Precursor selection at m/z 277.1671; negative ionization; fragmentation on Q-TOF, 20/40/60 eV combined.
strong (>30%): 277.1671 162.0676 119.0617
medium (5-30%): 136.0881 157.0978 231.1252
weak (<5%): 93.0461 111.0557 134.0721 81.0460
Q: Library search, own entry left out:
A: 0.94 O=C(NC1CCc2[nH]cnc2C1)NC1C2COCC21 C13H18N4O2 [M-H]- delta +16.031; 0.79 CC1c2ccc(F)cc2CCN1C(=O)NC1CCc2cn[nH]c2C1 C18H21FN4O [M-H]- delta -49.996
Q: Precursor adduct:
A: [M-H]-
Q: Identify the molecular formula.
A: C14H22N4O2
Q: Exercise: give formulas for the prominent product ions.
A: 162.0676 C8H8N3O-, 136.0881 C7H10N3-, 119.0617 C7H7N2-
Q: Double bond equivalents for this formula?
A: 6
Q: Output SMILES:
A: CCOC1CC(NC(=O)NC2CCc3[nH]cnc3C2)C1
